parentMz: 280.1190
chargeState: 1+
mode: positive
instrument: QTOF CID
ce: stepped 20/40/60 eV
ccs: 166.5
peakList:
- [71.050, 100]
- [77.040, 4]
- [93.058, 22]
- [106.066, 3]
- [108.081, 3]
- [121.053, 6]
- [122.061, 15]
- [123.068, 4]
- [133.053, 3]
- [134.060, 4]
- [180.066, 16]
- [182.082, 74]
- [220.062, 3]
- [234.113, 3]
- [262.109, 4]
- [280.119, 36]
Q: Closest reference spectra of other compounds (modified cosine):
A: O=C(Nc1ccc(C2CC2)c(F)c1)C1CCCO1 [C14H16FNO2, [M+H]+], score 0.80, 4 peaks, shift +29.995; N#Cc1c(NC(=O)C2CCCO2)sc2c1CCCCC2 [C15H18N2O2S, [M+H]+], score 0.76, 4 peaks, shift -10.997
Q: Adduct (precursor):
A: [M+H]+
Q: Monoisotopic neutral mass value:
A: 279.1107
Q: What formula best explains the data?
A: C14H17NO5
Q: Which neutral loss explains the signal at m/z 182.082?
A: C5H6O2
Q: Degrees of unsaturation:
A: 7
Q: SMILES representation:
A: Cc1cc(OCC(=O)O)ccc1NC(=O)C1CCCO1
